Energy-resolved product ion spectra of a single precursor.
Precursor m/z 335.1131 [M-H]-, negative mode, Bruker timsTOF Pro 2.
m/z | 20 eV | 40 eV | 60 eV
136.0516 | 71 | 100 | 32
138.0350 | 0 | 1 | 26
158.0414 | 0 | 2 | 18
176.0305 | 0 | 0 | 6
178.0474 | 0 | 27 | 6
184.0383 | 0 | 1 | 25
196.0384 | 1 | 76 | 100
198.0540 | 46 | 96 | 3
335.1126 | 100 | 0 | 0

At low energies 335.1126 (C16H14F3N4O-) dominates the spectrum; 196.0384 (C10H5F3N-) does so at high energies.
From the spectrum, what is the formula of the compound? C16H15F3N4O. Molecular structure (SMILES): Cc1n[nH]c(C)c1NC(=O)c1cc2cc(C(F)(F)F)ccc2n1C.
